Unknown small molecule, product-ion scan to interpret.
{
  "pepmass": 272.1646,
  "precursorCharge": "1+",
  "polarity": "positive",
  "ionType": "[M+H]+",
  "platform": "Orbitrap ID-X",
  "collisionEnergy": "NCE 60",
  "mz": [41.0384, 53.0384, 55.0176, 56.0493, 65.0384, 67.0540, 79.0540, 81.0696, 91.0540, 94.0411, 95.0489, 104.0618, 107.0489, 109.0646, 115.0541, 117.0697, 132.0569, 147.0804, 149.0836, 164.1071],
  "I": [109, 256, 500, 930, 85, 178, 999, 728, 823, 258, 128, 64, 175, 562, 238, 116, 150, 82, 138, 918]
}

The [M+H]+ assignment implies a neutral mass of 272.1646 - 1.0073 = 271.1573 Da.
8 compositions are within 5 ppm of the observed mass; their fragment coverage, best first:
C17H21NO2 +0.3 ppm, 100%
C14H22FNO3 -3.9 ppm, 92%
C12H22ClN5 +3.5 ppm, 71%
Best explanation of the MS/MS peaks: C17H21NO2 (+0.3 ppm, RDBE 8).
The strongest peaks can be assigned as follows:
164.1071 C10H14NO+, loss of C7H8O
109.0646 C7H9O+, loss of C10H13NO
91.0540 C7H7+, loss of C10H15NO2
81.0696 C6H9+, loss of C11H13NO2
79.0540 C6H7+, loss of C11H15NO2
56.0493 C3H6N+, loss of C14H16O2
55.0176 C3H3O+, loss of C14H19NO
Compound: c1cc(C2(NC(=O)C3CC3C3CC3)CC2)ccc1OC; Formula: C17H21NO2
